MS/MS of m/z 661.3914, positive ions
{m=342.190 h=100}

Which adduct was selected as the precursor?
[2M+Na]+
Formula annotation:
C16H25N5O2
Instrument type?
Bruker timsTOF Pro 2
Which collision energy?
60 eV
Collision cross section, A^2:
265.3
